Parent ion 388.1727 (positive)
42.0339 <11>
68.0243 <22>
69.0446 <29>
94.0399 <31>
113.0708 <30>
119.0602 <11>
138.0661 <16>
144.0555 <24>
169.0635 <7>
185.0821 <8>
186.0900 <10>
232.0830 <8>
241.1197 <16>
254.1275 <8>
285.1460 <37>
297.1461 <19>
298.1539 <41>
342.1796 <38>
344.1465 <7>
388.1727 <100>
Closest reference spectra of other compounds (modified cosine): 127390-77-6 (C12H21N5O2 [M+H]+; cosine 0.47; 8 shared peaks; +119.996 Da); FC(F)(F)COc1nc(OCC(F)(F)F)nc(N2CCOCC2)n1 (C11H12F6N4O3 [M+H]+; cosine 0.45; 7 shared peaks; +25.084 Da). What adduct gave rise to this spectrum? [M+H]+. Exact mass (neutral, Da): 387.1655. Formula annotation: C17H21N7O4. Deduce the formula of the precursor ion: C17H22N7O4+. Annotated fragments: 342.1796 C17H22N6O2+, 297.1461 C15H17N6O+, 285.1460 C14H17N6O+, 241.1197 C12H13N6+, 42.0339 C2H4N+. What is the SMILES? O=[N+]([O-])c1ccc(Nc2nc(N3CCOCC3)nc(N3CCOCC3)n2)cc1. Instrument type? Orbitrap ID-X, MSn scans merged into one pseudo-MS2. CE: stepped or merged NCE 20/40/60.
